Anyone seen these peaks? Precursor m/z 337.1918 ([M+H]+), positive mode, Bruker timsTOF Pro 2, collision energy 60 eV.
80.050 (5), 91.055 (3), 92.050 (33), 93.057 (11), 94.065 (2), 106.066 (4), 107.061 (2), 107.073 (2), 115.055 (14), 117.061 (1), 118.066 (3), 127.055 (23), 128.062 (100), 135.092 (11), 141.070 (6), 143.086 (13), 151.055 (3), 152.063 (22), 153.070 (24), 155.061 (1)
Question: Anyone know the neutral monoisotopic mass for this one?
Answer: 336.1838
Question: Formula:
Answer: C21H24N2O2
Question: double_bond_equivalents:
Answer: 11
Question: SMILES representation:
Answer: COCCN(Cc1ccccn1)C(=O)C1CC12CCc1ccccc12
